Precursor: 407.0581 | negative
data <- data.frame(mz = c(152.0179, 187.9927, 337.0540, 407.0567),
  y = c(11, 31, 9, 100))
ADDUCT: [M-H]-
NEUTRAL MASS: 408.0657
FORMULA: C15H10F6N4O3
PRECURSOR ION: C15H9F6N4O3-
SMILES: Cc1ccc(-n2c3c(c(=O)[nH]c2=O)C(C(F)(F)F)(C(F)(F)F)NC(=O)N3)cc1
NAME: 1-(4-methylphenyl)-5,5-bis(trifluoromethyl)-5,8-dihydropyrimido[4,5-d]pyrimidine-2,4,7(1H,3H,6H)-trione
INSTRUMENT: Orbitrap ID-X
COLLISION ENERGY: 20% (normalized)
